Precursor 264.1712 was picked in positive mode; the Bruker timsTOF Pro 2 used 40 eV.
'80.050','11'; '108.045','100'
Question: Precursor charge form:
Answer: [M+H]+
Question: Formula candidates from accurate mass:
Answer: C7H21N9S (-0.5 ppm), C14H21N3O2 (+2.1 ppm), C12H26NO3P (-4.2 ppm), C9H22ClN7 (+5.3 ppm), C7H18FN9O (+7.9 ppm); 7 CHNOPSFCl formulas within 10 ppm
Question: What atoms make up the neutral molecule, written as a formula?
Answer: C14H21N3O2
Question: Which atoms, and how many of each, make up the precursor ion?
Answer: C14H22N3O2+
Question: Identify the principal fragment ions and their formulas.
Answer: 108.045 C6H6NO+, 80.050 C5H6N+
Question: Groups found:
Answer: amide; tertiary amine; piperazine
Question: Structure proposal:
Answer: Cn1cccc1C(=O)N1CCN(C2CCOC2)CC1
